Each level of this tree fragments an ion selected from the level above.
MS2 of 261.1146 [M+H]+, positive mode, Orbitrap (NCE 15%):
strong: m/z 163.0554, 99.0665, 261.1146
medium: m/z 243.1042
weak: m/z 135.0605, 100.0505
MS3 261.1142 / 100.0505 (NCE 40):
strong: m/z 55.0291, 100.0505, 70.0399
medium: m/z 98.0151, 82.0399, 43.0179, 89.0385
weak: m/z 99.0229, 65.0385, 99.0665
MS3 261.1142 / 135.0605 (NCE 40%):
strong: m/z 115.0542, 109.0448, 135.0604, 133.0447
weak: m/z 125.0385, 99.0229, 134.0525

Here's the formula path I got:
C13H14FN4O+, minus C4H6N4O gives C9H8F+
{"formula": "C13H13FN4O", "smiles": "c1cc(C2CC2C(=O)NCc2ncn[nH]2)ccc1F"}
